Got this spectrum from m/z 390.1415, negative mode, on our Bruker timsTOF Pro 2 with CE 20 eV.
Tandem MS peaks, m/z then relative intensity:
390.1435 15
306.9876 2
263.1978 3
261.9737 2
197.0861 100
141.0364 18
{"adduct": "[M-H]-", "neutral_mass": "391.1478", "precursor_ion": "C18H21FN5O2S-", "fragments": "197.0861 C8H13N4S-", "formula": "C18H22FN5O2S", "rdbe": "10", "groups": "urea; benzene ring; piperazine; aryl fluoride", "smiles": "C1CN(c2nc(CC)ns2)CCN1C(=O)NC1CCOc2c(F)cccc21"}
